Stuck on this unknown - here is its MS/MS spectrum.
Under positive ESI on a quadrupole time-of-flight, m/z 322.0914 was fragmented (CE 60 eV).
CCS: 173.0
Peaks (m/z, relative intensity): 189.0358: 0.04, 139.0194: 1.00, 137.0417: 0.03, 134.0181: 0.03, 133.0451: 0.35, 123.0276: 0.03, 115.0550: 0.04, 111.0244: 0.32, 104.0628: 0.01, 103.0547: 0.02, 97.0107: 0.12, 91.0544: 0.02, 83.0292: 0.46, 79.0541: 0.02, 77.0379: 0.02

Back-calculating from [M+H]+, 322.0914 - 1.0073 yields a neutral mass of 321.0841 Da.
Of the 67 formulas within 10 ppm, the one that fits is C16H16FNO3S (+2.0 ppm, RDBE 9).
Reading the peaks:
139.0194 C7H4FO2+, loss of C9H13NOS
137.0417 C8H9S+, loss of C8H8FNO3
111.0244 C6H4FO+, loss of C10H13NO2S
97.0107 C5H5S+, loss of C11H12FNO3
83.0292 C5H4F+, loss of C11H13NO3S
Identified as O=C(c1ccc(F)cc1O)N1CC(CO)C(c2ccsc2)C1 (molecular formula C16H16FNO3S).
